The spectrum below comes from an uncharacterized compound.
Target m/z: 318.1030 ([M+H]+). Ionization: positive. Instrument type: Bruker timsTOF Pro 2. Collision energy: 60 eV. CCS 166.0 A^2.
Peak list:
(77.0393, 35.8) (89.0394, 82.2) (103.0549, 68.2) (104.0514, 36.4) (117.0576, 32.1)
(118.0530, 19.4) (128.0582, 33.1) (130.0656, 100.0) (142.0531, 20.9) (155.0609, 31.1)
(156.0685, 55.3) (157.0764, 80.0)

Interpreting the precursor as [M+H]+ gives M = 318.1030 - 1.0073, i.e. 317.0957 Da.
55 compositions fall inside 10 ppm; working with C14H15N5O2S (+3.4 ppm; RDBE 10).
Fragments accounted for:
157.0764 C10H9N2+, loss of C4H7N3O2S
156.0685 C10H8N2+, loss of C4H8N3O2S
155.0609 C10H7N2+, loss of C4H9N3O2S
89.0394 C7H5+, loss of C7H11N5O2S
77.0393 C6H5+, loss of C8H11N5O2S; phenyl
Bond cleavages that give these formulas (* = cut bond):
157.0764 *Cc1cccc(-n2cccn2)c1
156.0685 *Cc1cccc(-n2cccn2)c1
155.0609 *Cc1cccc(-n2cccn2)c1
89.0394 *Cc1cccc(*)c1
Correct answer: Cc1[nH]ncc1S(=O)(=O)NCc1cccc(-n2cccn2)c1 with formula C14H15N5O2S
